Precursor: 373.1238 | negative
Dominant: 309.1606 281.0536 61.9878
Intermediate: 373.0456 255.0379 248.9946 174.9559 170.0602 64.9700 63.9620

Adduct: [M-H]-
Candidate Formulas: C19H20ClFN4O (+0.3 ppm), C19H19F5O2 (+1.5 ppm), C18H27ClO4S (-2.1 ppm), C19H22N2O4S (+2.8 ppm); 59 CHNOPSFCl formulas within 5 ppm
Formula: C19H22N2O4S
Smiles: COc1ccc(-c2cncc(C(=O)NCC3CCS(=O)(=O)CC3)c2)cc1
Instrument: Orbitrap ID-X
Collision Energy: 30% (normalized)
